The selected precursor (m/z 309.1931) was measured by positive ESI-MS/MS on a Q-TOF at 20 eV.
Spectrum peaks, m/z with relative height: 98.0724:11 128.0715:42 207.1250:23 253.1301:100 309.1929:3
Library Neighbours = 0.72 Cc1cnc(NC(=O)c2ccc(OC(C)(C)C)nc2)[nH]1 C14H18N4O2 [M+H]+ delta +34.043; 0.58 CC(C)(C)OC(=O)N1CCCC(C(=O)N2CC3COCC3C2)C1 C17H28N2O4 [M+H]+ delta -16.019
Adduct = [M+H]+
Formula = C15H24N4O3
Fragments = 253.1301 C11H17N4O3+; 207.1250 C10H15N4O+; 128.0715 C6H10NO2+; 98.0724 C4H8N3+
Neutral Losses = C4H8 (butene) to 253.1301
Groups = carboxylic acid, amide, tertiary amine, pyrrolidine, pyrazole
Smiles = Cc1cc(NC(=O)CN2CCCC2C(=O)O)n(C(C)(C)C)n1
Name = (2R)-1-{[(1-tert-butyl-3-methyl-1H-pyrazol-5-yl)carbamoyl]methyl}pyrrolidine-2-carboxylic acid
